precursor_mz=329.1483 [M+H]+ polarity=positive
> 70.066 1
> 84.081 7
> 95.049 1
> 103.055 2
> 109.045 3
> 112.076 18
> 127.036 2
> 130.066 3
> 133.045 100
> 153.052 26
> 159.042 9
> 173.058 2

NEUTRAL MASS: 328.1399
CANDIDATE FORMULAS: C12H21N6O3P (-0.8 ppm), C15H24ClF3O2 (-2.0 ppm), C16H19F3N2O2 (+3.5 ppm), C13H26ClFN2O2S (+6.9 ppm), C19H16N6 (-8.0 ppm); 49 CHNOPSFCl formulas within 10 ppm
FORMULA: C16H19F3N2O2
DIAGNOSTIC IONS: 84.081 = tetrahydropyridinium (piperidine type)
SMILES: CC1NC(=O)CCC1NC(=O)CCc1ccccc1C(F)(F)F
NAME: N-(2-methyl-6-oxopiperidin-3-yl)-3-[2-(trifluoromethyl)phenyl]propanamide
INSTRUMENT: Bruker timsTOF Pro 2
COLLISION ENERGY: 60 eV
CCS: 168.5
